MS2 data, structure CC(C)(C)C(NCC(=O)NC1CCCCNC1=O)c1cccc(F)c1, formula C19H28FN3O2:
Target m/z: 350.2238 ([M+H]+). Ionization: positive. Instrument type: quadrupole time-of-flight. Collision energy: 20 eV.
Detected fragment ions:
m/z=109.045 | rel_int=44
m/z=123.061 | rel_int=154
m/z=129.103 | rel_int=392
m/z=141.103 | rel_int=22
m/z=165.108 | rel_int=127
m/z=169.097 | rel_int=40
m/z=186.124 | rel_int=999
m/z=350.224 | rel_int=398
